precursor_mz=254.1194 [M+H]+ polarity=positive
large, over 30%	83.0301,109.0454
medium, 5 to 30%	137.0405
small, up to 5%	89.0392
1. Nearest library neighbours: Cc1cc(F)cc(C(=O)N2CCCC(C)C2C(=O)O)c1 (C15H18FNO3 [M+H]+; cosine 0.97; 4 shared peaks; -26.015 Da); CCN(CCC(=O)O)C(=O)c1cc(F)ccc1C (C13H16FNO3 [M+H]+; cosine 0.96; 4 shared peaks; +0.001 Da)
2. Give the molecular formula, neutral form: C13H16FNO3
3. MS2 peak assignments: 137.0405 C8H6FO+, 109.0454 C7H6F+
4. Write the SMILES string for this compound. Cc1cc(F)cc(C(=O)NCC2(O)CCOC2)c1
5. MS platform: Bruker timsTOF Pro 2
6. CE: 60 eV
7. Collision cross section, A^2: 157.6
